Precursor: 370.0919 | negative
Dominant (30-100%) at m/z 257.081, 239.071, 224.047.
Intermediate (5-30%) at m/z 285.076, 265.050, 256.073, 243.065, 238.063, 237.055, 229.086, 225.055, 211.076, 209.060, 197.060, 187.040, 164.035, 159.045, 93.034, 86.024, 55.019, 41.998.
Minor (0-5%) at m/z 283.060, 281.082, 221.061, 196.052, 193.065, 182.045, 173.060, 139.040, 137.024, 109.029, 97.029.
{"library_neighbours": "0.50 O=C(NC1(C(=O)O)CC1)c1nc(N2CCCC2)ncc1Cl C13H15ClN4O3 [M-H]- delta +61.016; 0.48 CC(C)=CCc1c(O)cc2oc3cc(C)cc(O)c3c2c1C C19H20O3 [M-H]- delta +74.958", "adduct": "[M-H]-", "neutral_mass": "371.1005", "formula": "C19H17NO7", "fragments": "257.081 C15H13O4-, 243.065 C14H11O4-, 239.071 C15H11O3-, 229.086 C14H13O3-, 224.047 C14H8O3-, 211.076 C14H11O2-, 159.045 C10H7O2-, 86.024 C3H4NO2-", "diagnostic_ions": "41.998 = cyanate", "class": "Phenylpropanoids and polyketides > Tetracyclines", "smiles": "NC(=O)C1=C(O)C2(O)C(=O)C3=C(O)c4c(O)cccc4CC3CC2CC1=O", "name": "Incyclinide", "instrument": "Orbitrap ID-X", "collision_energy": "NCE 60"}
